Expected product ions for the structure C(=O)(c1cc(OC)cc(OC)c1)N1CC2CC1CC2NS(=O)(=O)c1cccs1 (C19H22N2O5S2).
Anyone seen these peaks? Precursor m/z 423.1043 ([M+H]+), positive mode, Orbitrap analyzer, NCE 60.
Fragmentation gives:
77.0381 3 C6H5+
79.0538 5 C6H7+
94.0409 3 C6H6O+
95.0486 8 C6H7O+
105.0442 3
109.0643 7 C7H9O+
122.0357 42 C7H6O2+
125.0592 13 C7H9O2+
135.0549 6 C7H7N2O+
137.0593 11 C8H9O2+
155.0697 93
165.0542 100 C9H9O3+
